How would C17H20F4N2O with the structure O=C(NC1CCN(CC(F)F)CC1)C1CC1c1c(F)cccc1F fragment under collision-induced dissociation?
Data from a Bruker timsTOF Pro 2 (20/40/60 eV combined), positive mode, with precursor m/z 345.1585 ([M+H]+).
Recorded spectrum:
BIG PEAKS (30-100%): 127.0363,133.0457,148.0941,153.0519,181.0467,345.1592 | MID-SIZE PEAKS (5-30%): 120.0628,151.0360,165.1203 | SMALL PEAKS (0-5%): 92.0313,94.0471,146.0783,264.1195
Ion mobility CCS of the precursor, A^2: 178.3
